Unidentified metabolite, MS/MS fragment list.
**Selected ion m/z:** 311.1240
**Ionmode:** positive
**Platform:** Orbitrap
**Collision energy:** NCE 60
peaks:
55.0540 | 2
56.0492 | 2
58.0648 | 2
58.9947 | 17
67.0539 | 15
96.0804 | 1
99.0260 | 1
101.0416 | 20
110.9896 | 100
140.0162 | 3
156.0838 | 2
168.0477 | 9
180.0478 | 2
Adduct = [M+H]+
Formula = C15H22N2OS2
Smiles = O=C(c1cccs1)N1CCCN(C2CCSCC2)CC1
